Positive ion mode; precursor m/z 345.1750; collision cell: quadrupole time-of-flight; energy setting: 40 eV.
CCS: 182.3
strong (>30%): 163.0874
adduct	[M+H]+
formula	C18H24N4OS
precursor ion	C18H25N4OS+
fragments	163.0874 C9H11N2O+
groups	amide; piperidine; pyrazole; thiazole
smiles	Cc1cnc(C2CCN(C(=O)c3nn(C)c4c3CCCC4)CC2)s1
